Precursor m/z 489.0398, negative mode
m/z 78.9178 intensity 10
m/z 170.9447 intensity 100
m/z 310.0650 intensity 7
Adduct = [M+HCOO]-
Neutral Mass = 444.0433
Formula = C19H17BrN4O4
Fragments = 170.9447 C6H4BrO-; 78.9178 Br-
Name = methyl 2-(4-bromophenoxy)-3-{[6-(1H-pyrazol-1-yl)pyridin-2-yl]formamido}propanoate
Smiles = c1(OC(CNC(=O)c2cccc(-n3cccn3)n2)C(=O)OC)ccc(Br)cc1
Instrument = Bruker timsTOF Pro 2
Collision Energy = 40 eV
Ccs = 203.9
